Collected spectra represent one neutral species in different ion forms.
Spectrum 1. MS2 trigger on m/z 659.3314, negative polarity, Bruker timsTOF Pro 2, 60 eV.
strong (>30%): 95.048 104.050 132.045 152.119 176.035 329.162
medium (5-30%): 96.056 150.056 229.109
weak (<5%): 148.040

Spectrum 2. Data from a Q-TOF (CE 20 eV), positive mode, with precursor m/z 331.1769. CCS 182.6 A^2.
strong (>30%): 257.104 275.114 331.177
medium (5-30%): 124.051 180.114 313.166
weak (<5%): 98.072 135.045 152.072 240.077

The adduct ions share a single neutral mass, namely 330.1693 from 659.3314 as [2M-H]-, 330.1696 from 331.1769 as [M+H]+.
- Which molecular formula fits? C17H22N4O3
- Key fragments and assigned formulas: from the [M+H]+ precursor, 313.166 C17H21N4O2+; 275.114 C13H15N4O3+; 257.104 C13H13N4O2+; 180.114 C9H14N3O+; 124.051 C5H6N3O+
- Which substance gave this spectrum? 3-[({[1-(butan-2-yl)-5-methyl-1H-pyrazol-4-yl]carbamoyl}amino)methyl]benzoic acid
- Please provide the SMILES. c1(C)c(NC(=O)NCc2cccc(C(=O)O)c2)cnn1C(C)CC
